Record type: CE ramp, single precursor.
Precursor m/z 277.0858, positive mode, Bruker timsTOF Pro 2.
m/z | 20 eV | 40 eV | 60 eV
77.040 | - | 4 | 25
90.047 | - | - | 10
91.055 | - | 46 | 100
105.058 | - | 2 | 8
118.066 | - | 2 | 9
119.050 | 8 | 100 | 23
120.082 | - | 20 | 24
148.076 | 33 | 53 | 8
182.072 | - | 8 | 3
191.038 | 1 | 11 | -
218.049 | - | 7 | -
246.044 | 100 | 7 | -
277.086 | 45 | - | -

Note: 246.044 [C12H9ClN3O+] is the top peak at low CE, replaced by 91.055 [C7H7+] once the energy is high.
What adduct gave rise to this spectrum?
[M+H]+
Which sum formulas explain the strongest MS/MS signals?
246.044 C12H9ClN3O+, 148.076 C9H10NO+, 120.082 C8H10N+, 119.050 C8H7O+, 91.055 C7H7+, 77.040 C6H5+
Anyone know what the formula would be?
C13H13ClN4O
Putative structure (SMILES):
CNC(=O)c1cccc(CNc2ncncc2Cl)c1
